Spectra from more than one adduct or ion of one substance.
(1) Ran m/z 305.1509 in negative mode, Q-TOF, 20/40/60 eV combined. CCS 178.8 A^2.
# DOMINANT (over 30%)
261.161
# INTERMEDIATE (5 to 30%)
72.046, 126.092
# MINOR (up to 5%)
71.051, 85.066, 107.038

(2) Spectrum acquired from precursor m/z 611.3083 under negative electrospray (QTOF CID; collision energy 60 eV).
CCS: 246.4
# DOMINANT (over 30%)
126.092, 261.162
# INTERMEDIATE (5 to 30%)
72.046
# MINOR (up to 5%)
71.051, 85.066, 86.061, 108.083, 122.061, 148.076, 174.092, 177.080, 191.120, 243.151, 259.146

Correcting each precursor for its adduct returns 306.1582 from 305.1509 as [M-H]-; 306.1578 from 611.3083 as [2M-H]-.
Formula	C16H22N2O4
Fragments	from the [M-H]- precursor, 261.161 C15H21N2O2-, 126.092 C7H12NO-, 72.046 C3H6NO-
Smiles	COc1ccccc1N1CCC(NC(=O)C(C)C(=O)O)CC1
